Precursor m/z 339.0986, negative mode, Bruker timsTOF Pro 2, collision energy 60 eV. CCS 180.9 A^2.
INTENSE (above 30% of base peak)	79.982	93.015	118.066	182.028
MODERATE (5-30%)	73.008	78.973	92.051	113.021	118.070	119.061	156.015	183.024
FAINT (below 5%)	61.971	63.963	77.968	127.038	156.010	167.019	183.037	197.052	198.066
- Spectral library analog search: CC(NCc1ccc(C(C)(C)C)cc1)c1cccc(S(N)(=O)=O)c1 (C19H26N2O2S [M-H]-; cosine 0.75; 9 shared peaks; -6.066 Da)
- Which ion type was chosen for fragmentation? [M-H]-
- Give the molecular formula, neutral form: C16H18F2N2O2S
- Assign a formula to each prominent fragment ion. 182.028 C8H8NO2S-; 113.021 C6H3F2-; 79.982 H2NO2S-
- Propose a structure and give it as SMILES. CCC(NCc1cc(F)ccc1F)c1cccc(S(N)(=O)=O)c1
